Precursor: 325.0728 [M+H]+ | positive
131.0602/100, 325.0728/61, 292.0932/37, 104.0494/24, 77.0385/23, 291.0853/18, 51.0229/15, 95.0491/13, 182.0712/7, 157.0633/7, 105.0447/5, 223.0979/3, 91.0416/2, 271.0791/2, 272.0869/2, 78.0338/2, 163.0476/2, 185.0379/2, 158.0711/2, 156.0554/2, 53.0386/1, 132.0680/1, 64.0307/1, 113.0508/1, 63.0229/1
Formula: C14H11F3N4S
Diagnostic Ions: 77.0385 = phenyl
Rdbe: 10
Smiles: Cc1cc(C(F)(F)F)nc(SCc2nc3ccccc3[nH]2)n1
Instrument: Orbitrap ID-X, MSn scans merged into one pseudo-MS2
Collision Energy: stepped or merged NCE 20/40/45/60
